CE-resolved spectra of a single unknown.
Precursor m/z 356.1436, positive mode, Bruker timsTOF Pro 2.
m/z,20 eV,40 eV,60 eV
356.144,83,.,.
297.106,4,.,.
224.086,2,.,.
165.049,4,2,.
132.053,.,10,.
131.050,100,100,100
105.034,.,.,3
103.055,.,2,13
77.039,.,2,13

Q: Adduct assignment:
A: [M+H]+
Q: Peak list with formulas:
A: 131.050 C9H7O+; 103.055 C8H7+; 77.039 C6H5+
Q: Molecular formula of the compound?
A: C19H21N3O2S
Q: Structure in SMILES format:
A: CC(=O)NC1(c2nc(C)cs2)CCN(Cc2cc3ccccc3o2)C1
